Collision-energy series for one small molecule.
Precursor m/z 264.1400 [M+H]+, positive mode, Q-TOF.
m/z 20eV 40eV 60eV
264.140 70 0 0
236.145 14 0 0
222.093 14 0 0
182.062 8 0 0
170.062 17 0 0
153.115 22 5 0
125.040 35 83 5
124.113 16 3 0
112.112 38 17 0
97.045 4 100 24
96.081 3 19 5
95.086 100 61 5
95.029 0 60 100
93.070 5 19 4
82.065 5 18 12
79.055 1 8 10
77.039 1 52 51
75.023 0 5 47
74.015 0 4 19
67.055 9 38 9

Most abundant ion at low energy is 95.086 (C7H11+); at high energy it is 95.029 (C6H4F+).
Major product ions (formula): 236.145 C14H19FNO+; 222.093 C12H13FNO2+; 170.062 C8H9FNO2+; 153.115 C9H15NO+; 125.040 C7H6FO+; 124.113 C8H14N+; 112.112 C7H14N+; 97.045 C6H6F+. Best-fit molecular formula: C15H18FNO2. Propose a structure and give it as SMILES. O=C(COc1ccccc1F)NC(C1CC1)C1CC1.
